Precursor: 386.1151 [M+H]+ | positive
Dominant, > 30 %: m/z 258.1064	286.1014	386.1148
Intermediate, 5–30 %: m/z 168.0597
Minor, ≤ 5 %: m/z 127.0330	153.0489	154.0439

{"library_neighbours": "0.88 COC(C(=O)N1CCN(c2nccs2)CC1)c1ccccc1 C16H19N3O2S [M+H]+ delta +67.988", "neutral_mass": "385.1072", "candidate_formulas": "C12H22ClFN5O4P (-1.0 ppm), C17H18F3N3O2S (+1.7 ppm), C9H23ClF3N7S2 (-4.9 ppm); 140 CHNOPSFCl formulas within 10 ppm", "formula": "C17H18F3N3O2S", "fragments": "286.1014 C15H16N3OS+, 258.1064 C14H16N3S+", "smiles": "O=C(C(OCC(F)(F)F)c1ccccc1)N1CCN(c2nccs2)CC1", "instrument": "Bruker timsTOF Pro 2", "collision_energy": "20 eV", "ccs": "183.6"}
